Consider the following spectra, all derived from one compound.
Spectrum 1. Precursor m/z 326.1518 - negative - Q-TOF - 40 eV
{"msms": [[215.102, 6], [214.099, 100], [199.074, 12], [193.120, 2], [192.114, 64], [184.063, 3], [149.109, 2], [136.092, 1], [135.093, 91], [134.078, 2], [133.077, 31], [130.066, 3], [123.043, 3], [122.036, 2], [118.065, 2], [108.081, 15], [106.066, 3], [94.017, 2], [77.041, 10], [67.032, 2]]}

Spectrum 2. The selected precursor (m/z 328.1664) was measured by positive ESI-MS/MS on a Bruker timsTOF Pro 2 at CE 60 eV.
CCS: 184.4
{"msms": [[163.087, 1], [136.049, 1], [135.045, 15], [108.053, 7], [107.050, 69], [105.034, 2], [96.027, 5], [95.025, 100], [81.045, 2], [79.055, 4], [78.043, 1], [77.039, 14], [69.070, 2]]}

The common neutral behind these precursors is 327.1591 from 326.1518 as [M-H]-; 327.1591 from 328.1664 as [M+H]+.
Molecular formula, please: C18H21N3O3
Annotate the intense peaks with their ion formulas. from the [M-H]- precursor, 214.099 C12H12N3O-, 192.114 C10H14N3O-, 135.093 C8H11N2-, 133.077 C8H9N2-, 108.081 C7H10N-
Q: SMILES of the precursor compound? CN(Cc1ccc(C(=O)O)cc1)C(=O)c1ccn(C2CCCC2)n1
Give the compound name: 4-{[1-(1-cyclopentyl-1H-pyrazol-3-yl)-N-methylformamido]methyl}benzoic acid
